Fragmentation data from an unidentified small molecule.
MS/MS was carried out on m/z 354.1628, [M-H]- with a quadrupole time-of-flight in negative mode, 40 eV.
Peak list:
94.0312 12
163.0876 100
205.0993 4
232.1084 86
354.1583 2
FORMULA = C20H22FN3O2
SMILES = O=C(NC1CC(c2ccccc2F)C1)c1ccc(N2CCOCC2)nc1
